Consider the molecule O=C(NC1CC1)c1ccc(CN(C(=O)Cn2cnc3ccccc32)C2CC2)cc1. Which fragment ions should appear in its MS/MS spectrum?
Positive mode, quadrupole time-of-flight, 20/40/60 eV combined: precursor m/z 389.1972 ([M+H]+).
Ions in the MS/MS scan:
>30%:
131.059 [C8H7N2+]	332.140 [C20H18N3O2+]	389.198 [C23H25N4O2+]
5-30%:
90.047 [C7H6+]	118.043 [C8H6O+]	145.090 [C10H11N+]	173.085	304.145 [C19H18N3O+]
Ion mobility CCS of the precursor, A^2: 188.8
